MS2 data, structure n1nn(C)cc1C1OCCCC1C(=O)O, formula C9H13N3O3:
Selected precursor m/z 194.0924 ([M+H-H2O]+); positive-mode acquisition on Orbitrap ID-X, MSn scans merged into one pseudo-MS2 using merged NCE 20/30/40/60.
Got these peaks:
above 30% of base peak	110.060, 138.055, 194.092 [C9H12N3O2+]
5-30%	42.034, 53.038 [C4H5+], 55.018 [C3H3O+], 55.054 [C4H7+], 79.054 [C6H7+], 81.070, 82.065, 93.057, 94.065, 106.065, 125.059, 138.091
below 5%	44.049, 65.038 [C5H5+], 67.018 [C4H3O+], 80.049, 95.049 [C6H7O+]
